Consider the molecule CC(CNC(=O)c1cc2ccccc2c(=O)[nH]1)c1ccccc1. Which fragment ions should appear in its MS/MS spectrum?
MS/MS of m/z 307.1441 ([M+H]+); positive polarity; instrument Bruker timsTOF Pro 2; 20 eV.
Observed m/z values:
large, 30-100%: m/z 172.040 307.144
medium, 5-30%: m/z 91.055 119.086 144.045 171.056 189.066
Ion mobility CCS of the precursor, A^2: 173.1
